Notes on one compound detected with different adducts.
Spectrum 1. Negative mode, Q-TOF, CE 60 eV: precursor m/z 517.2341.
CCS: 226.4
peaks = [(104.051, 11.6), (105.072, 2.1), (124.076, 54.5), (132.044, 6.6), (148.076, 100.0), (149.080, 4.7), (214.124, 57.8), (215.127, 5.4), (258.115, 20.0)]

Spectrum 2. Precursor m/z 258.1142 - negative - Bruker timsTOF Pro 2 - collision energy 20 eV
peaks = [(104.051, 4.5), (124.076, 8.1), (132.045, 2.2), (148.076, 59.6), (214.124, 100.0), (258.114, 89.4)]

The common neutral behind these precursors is 259.1207 from 517.2341 as [2M-H]-, 259.1215 from 258.1142 as [M-H]-.
Question: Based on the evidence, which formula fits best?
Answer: C15H17NO3
Question: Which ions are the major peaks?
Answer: from the [2M-H]- precursor, 258.115 C15H16NO3-; 214.124 C14H16NO-; 148.076 C9H10NO-; 124.076 C7H10NO-; 104.051 C7H6N-
Question: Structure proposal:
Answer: O=C(CC1C=CCC1)NCc1cccc(C(=O)O)c1
